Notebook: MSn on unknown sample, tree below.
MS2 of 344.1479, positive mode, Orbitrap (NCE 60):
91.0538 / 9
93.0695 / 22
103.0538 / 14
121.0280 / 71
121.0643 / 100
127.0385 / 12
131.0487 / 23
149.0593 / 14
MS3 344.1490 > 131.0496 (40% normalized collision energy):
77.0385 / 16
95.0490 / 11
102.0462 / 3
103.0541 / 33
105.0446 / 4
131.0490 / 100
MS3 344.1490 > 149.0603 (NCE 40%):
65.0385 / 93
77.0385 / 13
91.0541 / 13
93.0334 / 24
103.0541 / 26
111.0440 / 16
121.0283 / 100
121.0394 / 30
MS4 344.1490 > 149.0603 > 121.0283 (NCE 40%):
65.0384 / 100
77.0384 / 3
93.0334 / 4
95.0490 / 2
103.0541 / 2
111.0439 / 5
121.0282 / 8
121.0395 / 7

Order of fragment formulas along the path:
C19H22NO5+ -(C10H15NO4)-> C9H7O+
C19H22NO5+ -(C10H13NO3)-> C9H9O2+ -(C2H4)-> C7H5O2+
1. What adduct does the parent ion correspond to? [M+H]+
2. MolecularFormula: C19H21NO5
3. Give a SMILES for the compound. CCOc1ccccc1C(=O)N1CCC(Oc2cc(C)oc(=O)c2)C1
